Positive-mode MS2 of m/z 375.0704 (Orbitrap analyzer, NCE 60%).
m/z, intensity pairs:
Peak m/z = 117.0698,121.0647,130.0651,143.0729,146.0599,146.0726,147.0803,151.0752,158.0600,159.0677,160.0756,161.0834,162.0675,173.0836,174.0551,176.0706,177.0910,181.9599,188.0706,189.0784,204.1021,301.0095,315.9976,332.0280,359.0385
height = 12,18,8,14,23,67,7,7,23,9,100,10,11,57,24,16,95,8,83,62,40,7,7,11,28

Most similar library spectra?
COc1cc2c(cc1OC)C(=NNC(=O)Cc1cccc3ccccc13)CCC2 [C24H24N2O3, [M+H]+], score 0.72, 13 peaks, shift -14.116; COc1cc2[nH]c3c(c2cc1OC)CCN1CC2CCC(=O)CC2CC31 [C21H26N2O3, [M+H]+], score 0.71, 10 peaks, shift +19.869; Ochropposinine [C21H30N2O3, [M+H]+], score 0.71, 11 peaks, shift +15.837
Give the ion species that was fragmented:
[M+H]+
Which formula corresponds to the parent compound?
C18H19BrN2O2
Top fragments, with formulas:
189.0784 C11H11NO2+; 188.0706 C11H10NO2+; 177.0910 C11H13O2+; 160.0756 C10H10NO+; 146.0726 C10H10O+
What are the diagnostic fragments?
121.0647 = methoxybenzyl
What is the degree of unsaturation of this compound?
10
Compound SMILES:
COc1cc2c(cc1OC)C(c1ccc(Br)cc1)=NNC(C)C2
Name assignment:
1-(4-Bromophenyl)-7,8-dimethoxy-4-methyl-4,5-dihydro-3H-benzo[d][1,2]diazepine
